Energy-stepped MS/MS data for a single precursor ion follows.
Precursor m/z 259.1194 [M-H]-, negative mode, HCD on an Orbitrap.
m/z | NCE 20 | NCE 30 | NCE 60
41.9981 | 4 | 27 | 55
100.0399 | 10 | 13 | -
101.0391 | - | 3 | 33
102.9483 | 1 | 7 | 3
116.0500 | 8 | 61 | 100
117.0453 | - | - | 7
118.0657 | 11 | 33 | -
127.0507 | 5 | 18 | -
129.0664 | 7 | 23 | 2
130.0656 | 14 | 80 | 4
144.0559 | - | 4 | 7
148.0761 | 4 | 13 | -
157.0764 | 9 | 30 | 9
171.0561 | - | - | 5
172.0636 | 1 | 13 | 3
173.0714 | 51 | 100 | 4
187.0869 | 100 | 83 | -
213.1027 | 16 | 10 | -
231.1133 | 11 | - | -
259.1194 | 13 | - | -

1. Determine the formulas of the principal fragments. 100.0399 C4H6NO2-; 41.9981 CNO-
2. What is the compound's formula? C13H16N4O2
3. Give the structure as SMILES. CC(O)CNC(=O)Cn1cc(-c2ccccc2)nn1
